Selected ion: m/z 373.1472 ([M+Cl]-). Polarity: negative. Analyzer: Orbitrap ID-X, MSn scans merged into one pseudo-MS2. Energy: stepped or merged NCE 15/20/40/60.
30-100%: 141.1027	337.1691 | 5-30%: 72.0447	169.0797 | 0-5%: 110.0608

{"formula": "C16H26N4O2S", "smiles": "C1(C(=O)NC)CCCN(C(=O)Nc2sc(C)nc2CC(C)C)C1"}
